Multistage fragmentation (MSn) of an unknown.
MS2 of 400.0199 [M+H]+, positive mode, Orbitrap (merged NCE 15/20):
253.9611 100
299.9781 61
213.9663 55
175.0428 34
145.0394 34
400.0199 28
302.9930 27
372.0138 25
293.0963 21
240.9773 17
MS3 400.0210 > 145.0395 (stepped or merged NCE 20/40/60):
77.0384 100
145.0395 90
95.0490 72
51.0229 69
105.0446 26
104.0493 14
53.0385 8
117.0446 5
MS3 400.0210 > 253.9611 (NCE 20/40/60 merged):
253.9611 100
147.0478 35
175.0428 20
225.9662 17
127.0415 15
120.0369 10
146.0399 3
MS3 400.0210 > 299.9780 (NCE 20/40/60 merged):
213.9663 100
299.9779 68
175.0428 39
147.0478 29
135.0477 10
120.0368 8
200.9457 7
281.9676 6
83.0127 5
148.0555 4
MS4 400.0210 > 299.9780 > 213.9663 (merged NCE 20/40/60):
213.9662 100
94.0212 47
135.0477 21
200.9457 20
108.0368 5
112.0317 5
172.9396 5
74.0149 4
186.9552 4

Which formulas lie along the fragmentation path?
C17H12BrFN5O+ -(C9H7BrFN3)-> C8H5N2O+
Formula	C17H11BrFN5O
Smiles	Cc1c(-c2nc(-c3ccccc3)no2)nnn1-c1ccc(Br)cc1F
